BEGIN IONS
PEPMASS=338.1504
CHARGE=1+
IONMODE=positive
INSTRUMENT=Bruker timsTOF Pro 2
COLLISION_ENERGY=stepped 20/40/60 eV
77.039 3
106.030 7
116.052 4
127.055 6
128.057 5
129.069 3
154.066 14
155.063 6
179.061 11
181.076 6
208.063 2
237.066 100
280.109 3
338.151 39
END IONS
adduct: [M+H]+
neutral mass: 337.1426
formula: C19H19N3O3
rdbe: 12
groups: amide; benzene ring; morpholine; furan; pyrazole
smiles: CC1CN(C(=O)c2cc(-c3ccco3)nn2-c2ccccc2)CCO1
